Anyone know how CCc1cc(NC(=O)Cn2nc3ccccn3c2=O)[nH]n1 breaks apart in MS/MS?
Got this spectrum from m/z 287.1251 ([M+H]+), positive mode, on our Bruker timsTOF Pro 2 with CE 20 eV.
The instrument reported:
148.051|100 = C7H6N3O+
193.073|80 = C8H9N4O2+
287.126|43 = C13H15N6O2+
95.061|38 = C5H7N2+
112.088|21 = C5H10N3+
138.067|15 = C6H8N3O+
150.067|12 = C7H8N3O+
124.088|9 = C6H10N3+
122.072|9 = C6H8N3+
133.040|9 = C7H5N2O+
176.046|8 = C8H6N3O2+
165.078|7 = C7H9N4O+
216.126|5
269.113|4
152.082|3 = C7H10N3O+
105.046|3
Collision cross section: 168.3
